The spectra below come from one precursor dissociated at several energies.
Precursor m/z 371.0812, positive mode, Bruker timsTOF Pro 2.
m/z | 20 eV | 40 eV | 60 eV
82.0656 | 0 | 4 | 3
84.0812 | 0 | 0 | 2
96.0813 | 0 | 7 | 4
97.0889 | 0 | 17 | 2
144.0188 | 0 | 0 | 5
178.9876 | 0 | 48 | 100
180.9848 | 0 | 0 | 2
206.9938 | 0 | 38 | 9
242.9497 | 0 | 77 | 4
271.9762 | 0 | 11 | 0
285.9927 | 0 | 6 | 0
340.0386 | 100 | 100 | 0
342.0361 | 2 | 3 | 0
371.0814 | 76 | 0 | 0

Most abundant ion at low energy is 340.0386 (C13H14ClF3NO2S+); at high energy it is 178.9876 (C7H3ClF3+).
{"adduct": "[M+H]+", "fragments": "340.0386 C13H14ClF3NO2S+; 271.9762 C8H6ClF3NO2S+; 242.9497 C7H3ClF3O2S+; 178.9876 C7H3ClF3+; 97.0889 C6H11N+", "formula": "C14H18ClF3N2O2S", "smiles": "CNCC1CCN(S(=O)(=O)c2ccc(Cl)c(C(F)(F)F)c2)CC1"}
